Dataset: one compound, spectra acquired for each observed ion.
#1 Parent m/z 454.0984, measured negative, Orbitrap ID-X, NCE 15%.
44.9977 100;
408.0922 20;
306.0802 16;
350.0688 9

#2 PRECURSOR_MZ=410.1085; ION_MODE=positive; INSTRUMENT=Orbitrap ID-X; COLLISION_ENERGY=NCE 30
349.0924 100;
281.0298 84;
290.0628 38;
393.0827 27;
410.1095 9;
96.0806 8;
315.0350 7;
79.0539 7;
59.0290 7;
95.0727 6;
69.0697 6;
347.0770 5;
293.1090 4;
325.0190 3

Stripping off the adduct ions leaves 409.1002 from 454.0984 as [M+HCOO]-; 409.1012 from 410.1085 as [M+H]+.
1. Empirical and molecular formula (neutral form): C19H18ClF2N3O3
2. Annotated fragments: from the [M+HCOO]- precursor, 408.0922 C19H17ClF2N3O3-; 350.0688 C19H13ClN3O2-; 44.9977 CHO2-
3. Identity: Sitafloxacin
4. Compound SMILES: NC1CN(c2c(F)cc3c(=O)c(C(=O)O)cn(C4CC4F)c3c2Cl)CC12CC2
